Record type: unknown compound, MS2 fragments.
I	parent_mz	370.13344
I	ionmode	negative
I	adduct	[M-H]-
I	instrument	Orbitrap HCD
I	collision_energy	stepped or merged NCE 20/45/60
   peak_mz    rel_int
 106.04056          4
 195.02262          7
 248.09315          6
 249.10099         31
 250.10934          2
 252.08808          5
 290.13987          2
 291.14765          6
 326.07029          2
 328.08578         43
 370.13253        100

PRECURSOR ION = C18H20N5O2S-
FORMULA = C18H21N5O2S
CLASS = Benzene and substituted derivatives / Benzenesulfonyl compounds
GROUPS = aniline nitrogen; benzene ring; imidazole; pyrimidine
SMILES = Cc1ncc(-c2ccnc(Nc3ccc(S(C)(=O)=O)cc3)n2)n1C(C)C
